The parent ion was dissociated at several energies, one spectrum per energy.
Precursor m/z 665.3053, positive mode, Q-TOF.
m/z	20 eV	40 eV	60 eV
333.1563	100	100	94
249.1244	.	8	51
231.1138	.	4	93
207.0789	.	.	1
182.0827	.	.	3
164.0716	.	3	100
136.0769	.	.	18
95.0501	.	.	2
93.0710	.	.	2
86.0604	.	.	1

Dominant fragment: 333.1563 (C16H21N4O4+) at low energy, 164.0716 (C9H10NO2+) at high energy.
Precursor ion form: [2M+H]+
Assign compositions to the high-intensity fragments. 333.1563 C16H21N4O4+; 249.1244 C13H17N2O3+; 231.1138 C13H15N2O2+; 164.0716 C9H10NO2+; 136.0769 C8H10NO+
What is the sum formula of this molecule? C16H20N4O4
SMILES: Cc1noc(C2CC(O)CN2C(=O)c2cc(O)nc(C(C)C)c2)n1
